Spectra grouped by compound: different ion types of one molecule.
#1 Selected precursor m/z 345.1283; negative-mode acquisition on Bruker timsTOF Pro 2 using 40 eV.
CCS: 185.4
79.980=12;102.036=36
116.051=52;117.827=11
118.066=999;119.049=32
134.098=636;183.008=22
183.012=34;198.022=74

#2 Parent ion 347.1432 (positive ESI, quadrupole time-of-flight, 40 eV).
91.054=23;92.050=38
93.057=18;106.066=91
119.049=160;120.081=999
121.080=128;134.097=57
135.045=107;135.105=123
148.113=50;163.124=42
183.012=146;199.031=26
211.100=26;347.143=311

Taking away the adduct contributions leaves 346.1356 from 345.1283 as [M-H]-; 346.1359 from 347.1432 as [M+H]+.
formula	C18H22N2O3S
fragments	from the [M-H]- precursor, 198.022 C8H8NO3S-; 134.098 C9H12N-; 118.066 C8H8N-; 116.051 C8H6N-; 102.036 C7H4N-
smiles	O=S(=O)(NCC(c1cccnc1)C(C)C)c1ccc2c(c1)CCO2
name	N-[3-methyl-2-(pyridin-3-yl)butyl]-2,3-dihydro-1-benzofuran-5-sulfonamide
